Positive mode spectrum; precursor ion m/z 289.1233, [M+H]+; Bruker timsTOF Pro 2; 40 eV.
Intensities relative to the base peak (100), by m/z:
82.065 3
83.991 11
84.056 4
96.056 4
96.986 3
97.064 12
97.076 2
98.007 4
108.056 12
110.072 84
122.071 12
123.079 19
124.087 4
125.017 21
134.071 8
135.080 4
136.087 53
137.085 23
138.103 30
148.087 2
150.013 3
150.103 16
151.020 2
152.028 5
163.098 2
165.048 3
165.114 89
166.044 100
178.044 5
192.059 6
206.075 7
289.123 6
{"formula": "C13H16N6S", "smiles": "Cc1nsc(N2CCCC(c3nncn3C)C2)c1C#N"}
